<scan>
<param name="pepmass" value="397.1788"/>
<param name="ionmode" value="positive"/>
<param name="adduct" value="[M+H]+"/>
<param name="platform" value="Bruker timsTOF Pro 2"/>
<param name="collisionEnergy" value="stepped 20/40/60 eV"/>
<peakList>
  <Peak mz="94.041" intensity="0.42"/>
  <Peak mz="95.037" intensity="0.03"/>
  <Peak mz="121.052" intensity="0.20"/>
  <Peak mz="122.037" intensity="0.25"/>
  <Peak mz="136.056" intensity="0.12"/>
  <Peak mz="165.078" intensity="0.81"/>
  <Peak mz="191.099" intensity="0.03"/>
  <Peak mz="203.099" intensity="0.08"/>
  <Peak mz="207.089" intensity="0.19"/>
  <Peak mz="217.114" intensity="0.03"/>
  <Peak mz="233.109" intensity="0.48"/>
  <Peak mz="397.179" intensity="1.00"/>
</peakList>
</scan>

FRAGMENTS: 233.109 C13H14FN2O+, 217.114 C13H14FN2+, 207.089 C9H11N4O2+, 203.099 C12H12FN2+, 191.099 C11H12FN2+
FORMULA: C20H21FN6O2
GROUPS: amide; benzene ring; morpholine; pyrazole; aryl fluoride
SMILES: Cc1nn(-c2ccccc2F)c(C)c1C1COCCN1C(=O)c1nccnc1N
